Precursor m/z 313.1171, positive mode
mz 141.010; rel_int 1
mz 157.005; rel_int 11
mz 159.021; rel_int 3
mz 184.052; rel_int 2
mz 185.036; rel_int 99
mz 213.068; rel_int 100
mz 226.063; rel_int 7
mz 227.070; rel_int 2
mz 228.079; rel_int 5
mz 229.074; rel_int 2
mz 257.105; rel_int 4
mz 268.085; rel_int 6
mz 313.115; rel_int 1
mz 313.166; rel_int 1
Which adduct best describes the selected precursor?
[M+H]+
Theoretical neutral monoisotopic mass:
312.1102
Suggest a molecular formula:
C12H17ClN6O2
Which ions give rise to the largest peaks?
228.079 C11H15ClNO2+; 226.063 C11H13ClNO2+; 213.068 C11H14ClO2+; 185.036 C9H10ClO2+
Structure, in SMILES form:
CCOc1cc(CNn2nnnc2N)cc(Cl)c1OCC
MS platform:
Orbitrap ID-X
CE:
15% (normalized)
